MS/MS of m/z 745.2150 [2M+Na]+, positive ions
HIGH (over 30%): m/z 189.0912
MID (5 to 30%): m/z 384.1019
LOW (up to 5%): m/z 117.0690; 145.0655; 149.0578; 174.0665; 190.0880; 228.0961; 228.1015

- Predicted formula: C19H17F2NO4
- Exercise: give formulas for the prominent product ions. 189.0912 C12H13O2+
- Predicted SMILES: O1CCOc2ccc(C(NC(=O)c3c(O)cc(F)cc3F)C3CC3)cc21
- MS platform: Bruker timsTOF Pro 2
- CE: 60 eV
- CCS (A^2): 249.0
